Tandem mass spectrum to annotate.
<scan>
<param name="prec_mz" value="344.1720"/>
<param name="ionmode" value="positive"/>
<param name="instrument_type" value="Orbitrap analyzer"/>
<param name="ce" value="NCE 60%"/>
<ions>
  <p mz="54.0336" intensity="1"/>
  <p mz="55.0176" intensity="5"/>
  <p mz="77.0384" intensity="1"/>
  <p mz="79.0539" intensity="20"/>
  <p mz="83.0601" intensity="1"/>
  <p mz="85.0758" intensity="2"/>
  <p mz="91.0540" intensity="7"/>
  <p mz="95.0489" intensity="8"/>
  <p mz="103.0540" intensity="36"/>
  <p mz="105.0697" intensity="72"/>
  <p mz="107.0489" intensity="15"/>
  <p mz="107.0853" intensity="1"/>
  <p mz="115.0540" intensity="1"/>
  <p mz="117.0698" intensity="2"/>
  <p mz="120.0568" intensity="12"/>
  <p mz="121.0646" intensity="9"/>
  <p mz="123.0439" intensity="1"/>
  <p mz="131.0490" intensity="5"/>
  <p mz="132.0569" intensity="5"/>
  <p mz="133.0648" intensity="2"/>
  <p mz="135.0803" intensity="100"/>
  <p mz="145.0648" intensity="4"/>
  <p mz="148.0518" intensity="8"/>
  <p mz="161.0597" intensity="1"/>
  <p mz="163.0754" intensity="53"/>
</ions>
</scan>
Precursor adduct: [M+H]+. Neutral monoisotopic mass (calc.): 343.1644. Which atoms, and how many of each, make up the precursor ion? C17H22N5O3+. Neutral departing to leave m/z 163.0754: C7H11N5O. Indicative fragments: 91.0540 = benzyl/tropylium. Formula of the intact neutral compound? C17H21N5O3. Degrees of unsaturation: 10. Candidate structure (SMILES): c1cc2c(cc1OC)C(n1cc(CN3CCNC(=O)C3)nn1)CCO2.
